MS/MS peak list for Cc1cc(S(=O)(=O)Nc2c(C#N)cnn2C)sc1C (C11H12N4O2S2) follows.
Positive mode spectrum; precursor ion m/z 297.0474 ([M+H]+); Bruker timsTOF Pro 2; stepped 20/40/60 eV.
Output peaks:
65.0387 | 78; 67.0542 | 316; 77.0392 | 37; 79.0290 | 76; 94.0403 | 71; 99.0265 | 499; 111.0266 | 257; 121.0506 | 155; 122.0587 | 36; 127.0220 | 600; 158.9933 | 36; 174.9889 | 999; 176.9838 | 41; 185.0133 | 568; 233.0883 | 37; 297.0485 | 623
Collision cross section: 164.4
